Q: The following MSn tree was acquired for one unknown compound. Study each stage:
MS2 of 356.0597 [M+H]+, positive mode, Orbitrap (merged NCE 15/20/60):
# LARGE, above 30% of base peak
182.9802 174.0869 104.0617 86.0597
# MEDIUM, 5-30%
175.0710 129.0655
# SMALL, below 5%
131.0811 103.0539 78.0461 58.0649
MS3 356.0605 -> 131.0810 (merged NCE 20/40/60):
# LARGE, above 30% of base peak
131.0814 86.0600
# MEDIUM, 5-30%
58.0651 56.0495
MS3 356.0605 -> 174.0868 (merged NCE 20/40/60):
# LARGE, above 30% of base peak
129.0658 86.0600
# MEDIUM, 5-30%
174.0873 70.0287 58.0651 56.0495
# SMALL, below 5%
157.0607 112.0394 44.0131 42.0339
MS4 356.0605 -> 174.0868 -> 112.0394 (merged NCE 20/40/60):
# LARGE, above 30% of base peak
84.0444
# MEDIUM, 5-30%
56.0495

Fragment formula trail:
C14H19BrN3O3+ -(C9H8BrNO)-> C5H11N2O2+
C14H19BrN3O3+ -(C8H7Br)-> C6H12N3O3+ -(CH6N2O)-> C5H6NO2+
So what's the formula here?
C14H18BrN3O3
Elucidated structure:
CC(NC(=O)N1CCOC(C(N)=O)C1)c1ccc(Br)cc1
